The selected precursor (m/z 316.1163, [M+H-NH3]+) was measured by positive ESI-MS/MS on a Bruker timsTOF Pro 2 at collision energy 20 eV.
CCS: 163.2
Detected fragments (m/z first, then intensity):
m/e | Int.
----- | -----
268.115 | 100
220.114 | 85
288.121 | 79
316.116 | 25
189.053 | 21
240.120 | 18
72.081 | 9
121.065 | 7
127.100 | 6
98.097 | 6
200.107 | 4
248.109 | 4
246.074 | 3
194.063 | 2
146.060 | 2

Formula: C15H19F3N2O3
Fragments: 288.121 C14H17F3NO2+; 268.115 C14H16F2NO2+; 240.120 C13H16F2NO+; 189.053 C9H8F3O+; 72.081 C4H10N+
Groups: amide, benzene ring, trifluoromethyl
Smiles: C(C)(Oc1ccccc1C(F)(F)F)C(=O)NCC(C)(C)C(N)=O
